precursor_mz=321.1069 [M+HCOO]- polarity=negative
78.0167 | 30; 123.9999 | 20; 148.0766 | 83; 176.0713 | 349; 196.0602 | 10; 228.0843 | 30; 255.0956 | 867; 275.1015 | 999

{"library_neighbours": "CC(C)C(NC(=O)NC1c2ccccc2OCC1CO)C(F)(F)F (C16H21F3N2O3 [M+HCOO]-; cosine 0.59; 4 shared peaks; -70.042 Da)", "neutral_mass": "276.1086", "candidate_formulas": "C12H15F3N2O2 (+0.5 ppm), C10H12N8O2 (+1.4 ppm), C14H19ClF2O (-2.0 ppm), C15H17FN2S (-3.4 ppm), C9H17ClN6O2 (-5.3 ppm); 23 CHNOPSFCl formulas within 10 ppm", "formula": "C12H15F3N2O2", "fragments": "275.1015 C12H14F3N2O2-, 255.0956 C12H13F2N2O2-, 176.0713 C10H10NO2-", "rdbe": "5", "smiles": "N(Cc1ccccc1COC)C(=O)NCC(F)(F)F", "instrument": "Bruker timsTOF Pro 2", "collision_energy": "20 eV", "ccs": "169.2"}
